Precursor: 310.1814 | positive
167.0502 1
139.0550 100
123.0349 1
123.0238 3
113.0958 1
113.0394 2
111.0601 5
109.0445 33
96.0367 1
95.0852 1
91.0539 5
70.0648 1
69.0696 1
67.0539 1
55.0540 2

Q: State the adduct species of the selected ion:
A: [M+H]+
Q: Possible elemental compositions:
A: C17H24FNO3 (+0.3 ppm), C15H26F3NS (+1.0 ppm), C12H28ClN5S (-4.1 ppm); 10 CHNOPSFCl formulas within 5 ppm
Q: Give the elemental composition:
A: C17H24FNO3
Q: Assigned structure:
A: COC(=O)C(c1ccc(F)cc1)N(C)CCC1CCOCC1
Q: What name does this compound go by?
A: methyl 2-(4-fluorophenyl)-2-{methyl[2-(oxan-4-yl)ethyl]amino}acetate
Q: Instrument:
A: Orbitrap ID-X
Q: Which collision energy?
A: 60% (normalized)
